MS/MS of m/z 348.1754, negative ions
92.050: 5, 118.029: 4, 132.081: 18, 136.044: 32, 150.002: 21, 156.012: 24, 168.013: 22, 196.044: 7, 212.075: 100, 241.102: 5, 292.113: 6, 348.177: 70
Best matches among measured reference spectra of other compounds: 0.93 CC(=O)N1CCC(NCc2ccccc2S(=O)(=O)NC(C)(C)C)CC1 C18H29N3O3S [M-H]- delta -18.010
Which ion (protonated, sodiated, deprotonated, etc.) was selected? [M-H]-
Give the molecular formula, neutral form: C18H27N3O2S
Identify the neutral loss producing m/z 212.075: C8H12N2
Predicted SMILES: CC(C)(C)NS(=O)(=O)c1ccccc1CNC1CCCC(C#N)C1
Instrument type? Bruker timsTOF Pro 2
CE: 40 eV
Collision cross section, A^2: 183.1
